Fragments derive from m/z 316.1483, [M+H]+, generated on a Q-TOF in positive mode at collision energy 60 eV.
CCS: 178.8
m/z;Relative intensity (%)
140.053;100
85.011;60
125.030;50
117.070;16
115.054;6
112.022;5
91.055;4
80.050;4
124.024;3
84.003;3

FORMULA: C17H21N3OS
SMILES: CCc1nc(C(C)NC(=O)NC2Cc3ccccc3C2)cs1
